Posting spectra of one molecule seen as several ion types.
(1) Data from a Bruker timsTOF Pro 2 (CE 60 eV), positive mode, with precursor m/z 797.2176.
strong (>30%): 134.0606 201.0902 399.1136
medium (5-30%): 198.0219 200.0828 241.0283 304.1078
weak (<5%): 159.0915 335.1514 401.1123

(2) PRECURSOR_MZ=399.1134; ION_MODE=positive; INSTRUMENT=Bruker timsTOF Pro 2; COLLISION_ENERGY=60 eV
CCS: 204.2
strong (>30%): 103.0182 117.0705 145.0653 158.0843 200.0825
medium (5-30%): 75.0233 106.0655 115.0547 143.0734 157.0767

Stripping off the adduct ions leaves 398.1052 from 797.2176 as [2M+H]+, 398.1061 from 399.1134 as [M+H]+.
Give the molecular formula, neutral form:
C19H18N4O4S
What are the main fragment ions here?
from the [M+H]+ precursor, 200.0825 C11H10N3O+; 158.0843 C10H10N2+; 117.0705 C9H9+; 103.0182 C7H3O+; 75.0233 C6H3+
Compound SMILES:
CNC(=O)c1ccc(S(=O)(=O)Nc2nnc(-c3ccc4c(c3)CCC4)o2)cc1
